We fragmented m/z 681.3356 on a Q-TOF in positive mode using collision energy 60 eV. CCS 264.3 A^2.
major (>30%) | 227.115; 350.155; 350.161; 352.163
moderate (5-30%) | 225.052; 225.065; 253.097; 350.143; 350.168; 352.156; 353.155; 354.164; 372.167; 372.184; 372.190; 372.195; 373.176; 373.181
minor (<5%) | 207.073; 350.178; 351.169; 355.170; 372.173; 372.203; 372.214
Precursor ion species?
[2M+Na]+
Give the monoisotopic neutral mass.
329.1739
What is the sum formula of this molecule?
C18H23N3O3
Annotated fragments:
352.163 C18H23N3NaO3+, 253.097 C15H13N2O2+, 225.065 C13H9N2O2+
Note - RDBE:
9
Translate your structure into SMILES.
O=C(NCC(=O)N1CCc2ccccc21)N1CC2(CCOCC2)C1
